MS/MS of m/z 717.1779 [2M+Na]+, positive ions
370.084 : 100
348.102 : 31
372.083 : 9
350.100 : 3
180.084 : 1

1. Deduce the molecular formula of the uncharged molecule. C16H17N3O4S
2. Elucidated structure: CC1CCN(C(=O)CN2C(=O)C(=O)N(C)C2=O)c2ccccc2S1
3. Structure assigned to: 1-methyl-3-[2-(2-methyl-2,3,4,5-tetrahydro-1,5-benzothiazepin-5-yl)-2-oxoethyl]imidazolidine-2,4,5-trione
4. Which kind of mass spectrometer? Bruker timsTOF Pro 2
5. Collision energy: 40 eV
6. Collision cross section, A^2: 250.1
